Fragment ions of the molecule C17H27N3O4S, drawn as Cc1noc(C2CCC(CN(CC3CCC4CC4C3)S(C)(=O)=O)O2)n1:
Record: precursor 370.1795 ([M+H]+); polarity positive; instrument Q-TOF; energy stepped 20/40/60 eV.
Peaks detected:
> (67.054 32%) "C5H7+"
> (79.054 7%) "C6H7+"
> (81.070 13%) "C6H9+"
> (83.049 9%) "C5H7O+"
> (100.076 11%)
> (109.101 100%) "C8H13+"
> (111.055 7%) "C5H7N2O+"
> (122.027 8%) "C3H8NO2S+"
> (138.128 16%) "C9H16N+"
> (167.082 16%) "C8H11N2O2+"
> (178.053 10%) "C6H12NO3S+"
> (196.108 9%) "C9H14N3O2+"
> (262.086 70%)
> (274.086 46%) "C10H16N3O4S+"
> (291.194 15%) "C16H25N3O2+"
> (370.180 57%) "C17H28N3O4S+"
CCS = 186.3
